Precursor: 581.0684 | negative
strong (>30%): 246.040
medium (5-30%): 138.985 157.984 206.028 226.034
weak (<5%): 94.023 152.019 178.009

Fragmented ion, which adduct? [2M-H]-. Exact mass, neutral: 291.0377. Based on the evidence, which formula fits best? C11H11F2NO4S. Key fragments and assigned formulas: 246.040 C10H10F2NO2S-; 226.034 C10H9FNO2S-; 206.028 C10H8NO2S-; 157.984 C6H3FO2S-; 138.985 C6H3O2S-. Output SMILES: O=C(O)c1ccc(S(=O)(=O)N2CCC(F)C2)cc1F. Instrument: Bruker timsTOF Pro 2. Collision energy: 60 eV. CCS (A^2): 208.8.
